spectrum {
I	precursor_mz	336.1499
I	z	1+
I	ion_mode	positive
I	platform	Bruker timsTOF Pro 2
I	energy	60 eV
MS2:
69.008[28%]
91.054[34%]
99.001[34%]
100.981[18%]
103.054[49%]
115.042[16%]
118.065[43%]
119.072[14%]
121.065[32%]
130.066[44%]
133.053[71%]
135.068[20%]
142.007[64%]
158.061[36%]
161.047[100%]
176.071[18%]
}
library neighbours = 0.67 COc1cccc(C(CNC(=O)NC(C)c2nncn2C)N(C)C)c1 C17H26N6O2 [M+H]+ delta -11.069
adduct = [M+H]+
candidate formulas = C20H18FN3O (-2.3 ppm), C15H21N5O2S (+3.1 ppm), C12H20ClF2N7 (-3.1 ppm); 46 CHNOPSFCl formulas within 10 ppm
formula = C15H21N5O2S
groups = methoxy, tertiary amine, urea, benzene ring
smiles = COc1ccccc1C(CNC(=O)Nc1nnc(C)s1)N(C)C
name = 1-[2-(dimethylamino)-2-(2-methoxyphenyl)ethyl]-3-(5-methyl-1,3,4-thiadiazol-2-yl)urea
